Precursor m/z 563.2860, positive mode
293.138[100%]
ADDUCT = [2M+Na]+
NEUTRAL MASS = 270.1481
FORMULA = C15H18N4O
FRAGMENTS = 293.138 C15H18N4NaO+
INSTRUMENT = Bruker timsTOF Pro 2
COLLISION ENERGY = 40 eV
CCS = 249.9
